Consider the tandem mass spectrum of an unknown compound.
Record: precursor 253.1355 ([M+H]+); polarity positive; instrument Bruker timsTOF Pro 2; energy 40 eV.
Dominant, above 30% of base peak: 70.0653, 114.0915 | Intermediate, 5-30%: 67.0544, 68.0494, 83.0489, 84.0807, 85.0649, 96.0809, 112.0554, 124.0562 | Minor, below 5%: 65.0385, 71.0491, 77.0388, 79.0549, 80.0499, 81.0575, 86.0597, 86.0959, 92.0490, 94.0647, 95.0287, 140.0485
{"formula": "C13H17FN2O2", "smiles": "c1cc(NC(=O)CNCC2CCCO2)ccc1F"}
